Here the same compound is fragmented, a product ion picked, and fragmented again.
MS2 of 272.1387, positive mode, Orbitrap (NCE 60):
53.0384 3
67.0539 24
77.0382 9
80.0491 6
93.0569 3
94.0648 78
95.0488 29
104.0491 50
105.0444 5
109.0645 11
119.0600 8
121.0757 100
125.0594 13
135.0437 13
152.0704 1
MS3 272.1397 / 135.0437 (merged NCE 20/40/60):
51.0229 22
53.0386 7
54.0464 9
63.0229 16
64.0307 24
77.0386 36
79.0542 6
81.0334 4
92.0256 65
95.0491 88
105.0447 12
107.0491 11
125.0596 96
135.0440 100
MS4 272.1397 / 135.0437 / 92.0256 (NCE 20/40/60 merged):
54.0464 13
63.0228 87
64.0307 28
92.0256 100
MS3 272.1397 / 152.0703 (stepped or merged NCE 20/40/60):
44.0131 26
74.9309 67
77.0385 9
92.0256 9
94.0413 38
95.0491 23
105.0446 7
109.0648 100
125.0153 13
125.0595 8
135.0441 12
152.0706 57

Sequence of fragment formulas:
C15H18N3O2+, minus C7H11N3 gives C8H7O2+, minus C2H3O gives C6H4O+
C15H18N3O2+, minus C7H8N2 gives C8H10NO2+
1. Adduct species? [M+H]+
2. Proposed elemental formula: C15H17N3O2
3. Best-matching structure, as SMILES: COc1cccc(C(=O)NC2CCc3nc[nH]c3C2)c1
